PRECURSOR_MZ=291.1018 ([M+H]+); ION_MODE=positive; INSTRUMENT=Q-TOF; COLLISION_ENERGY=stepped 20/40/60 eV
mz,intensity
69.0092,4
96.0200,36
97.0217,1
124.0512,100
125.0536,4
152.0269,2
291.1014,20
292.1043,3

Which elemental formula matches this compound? C14H15ClN4O. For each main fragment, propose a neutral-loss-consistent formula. 124.0512 C5H6N3O+; 96.0200 C3H2N3O+. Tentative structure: CCn1ncc(C(=O)N2c3ccc(Cl)cc3CC2C)n1. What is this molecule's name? 5-chloro-1-(2-ethyl-2H-1,2,3-triazole-4-carbonyl)-2-methyl-2,3-dihydro-1H-indole.
